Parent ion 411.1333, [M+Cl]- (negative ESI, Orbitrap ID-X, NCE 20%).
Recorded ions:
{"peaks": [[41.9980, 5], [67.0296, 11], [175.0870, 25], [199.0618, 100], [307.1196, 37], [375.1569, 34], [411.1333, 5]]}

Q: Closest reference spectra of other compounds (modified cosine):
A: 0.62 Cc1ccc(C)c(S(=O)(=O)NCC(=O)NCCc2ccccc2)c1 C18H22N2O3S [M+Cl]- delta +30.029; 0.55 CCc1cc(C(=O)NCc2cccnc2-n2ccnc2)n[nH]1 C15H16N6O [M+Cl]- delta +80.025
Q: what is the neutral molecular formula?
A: C20H20N6O2
Q: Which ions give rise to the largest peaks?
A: 375.1569 C20H19N6O2-, 307.1196 C17H15N4O2-, 199.0618 C10H7N4O-
Q: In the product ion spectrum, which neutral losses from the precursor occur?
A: ClH (hydrogen chloride) to 375.1569
Q: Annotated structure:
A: O=C(NCc1cccnc1-n1ccnc1)Nc1cccc(C(=O)NC2CC2)c1
